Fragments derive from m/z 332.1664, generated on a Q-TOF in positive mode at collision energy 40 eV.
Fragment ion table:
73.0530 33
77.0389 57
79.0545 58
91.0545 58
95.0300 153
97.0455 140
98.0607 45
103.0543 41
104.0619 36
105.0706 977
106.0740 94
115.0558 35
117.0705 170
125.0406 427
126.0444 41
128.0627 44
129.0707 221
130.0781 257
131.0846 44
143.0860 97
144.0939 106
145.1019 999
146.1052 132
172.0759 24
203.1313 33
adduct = [M+H]+
formula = C19H22FNO3
smiles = Cc1ccc(CC(CO)CNC(=O)COc2ccc(F)cc2)cc1
